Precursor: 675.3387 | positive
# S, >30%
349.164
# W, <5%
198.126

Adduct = [2M+Na]+
Formula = C18H22N4O2
Fragments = 349.164 C18H22N4NaO2+
Rdbe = 10
Smiles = C(=O)(Nc1ncncc1OC)N1CCCC1c1cccc(C)c1C
Instrument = Bruker timsTOF Pro 2
Collision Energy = 40 eV
Ccs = 264.9
